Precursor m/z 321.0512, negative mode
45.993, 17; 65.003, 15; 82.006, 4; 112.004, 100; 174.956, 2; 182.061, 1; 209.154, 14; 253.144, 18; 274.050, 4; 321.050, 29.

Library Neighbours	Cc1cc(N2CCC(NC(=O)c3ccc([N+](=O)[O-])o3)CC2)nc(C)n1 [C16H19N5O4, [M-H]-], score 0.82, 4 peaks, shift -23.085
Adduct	[M-H]-
Candidate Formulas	C8H20FN2O4PS2 (-0.4 ppm), C12H11ClN6O3 (+1.1 ppm), C17H10N2O5 (-1.5 ppm), C13H6F4N6 (-1.6 ppm), C17H13ClF2O2 (+3.9 ppm); 47 CHNOPSFCl formulas within 5 ppm
Formula	C17H10N2O5
Precursor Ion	C17H9N2O5-
Smiles	O=C(Nc1ccc2c(c1)oc1ccccc12)c1ccc([N+](=O)[O-])o1
Instrument	Orbitrap ID-X
Collision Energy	NCE 20%
